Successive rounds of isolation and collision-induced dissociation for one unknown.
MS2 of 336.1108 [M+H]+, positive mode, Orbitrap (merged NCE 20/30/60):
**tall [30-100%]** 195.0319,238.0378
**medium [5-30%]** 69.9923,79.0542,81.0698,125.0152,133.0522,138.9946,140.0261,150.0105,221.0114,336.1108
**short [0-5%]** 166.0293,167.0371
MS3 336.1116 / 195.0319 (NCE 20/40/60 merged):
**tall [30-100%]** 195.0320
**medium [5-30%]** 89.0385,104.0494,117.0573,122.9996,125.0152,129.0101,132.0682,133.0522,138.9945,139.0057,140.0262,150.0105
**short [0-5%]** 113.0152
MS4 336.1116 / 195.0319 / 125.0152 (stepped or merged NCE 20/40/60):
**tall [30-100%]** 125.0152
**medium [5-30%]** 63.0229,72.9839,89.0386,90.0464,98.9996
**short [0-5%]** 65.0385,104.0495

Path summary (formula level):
C16H19ClN3O3+, minus C7H11NO2 gives C9H8ClN2O+
{"formula": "C16H18ClN3O3", "smiles": "O=C(Nc1cc(-c2cccc(Cl)c2)on1)NC1CCC(O)CC1"}
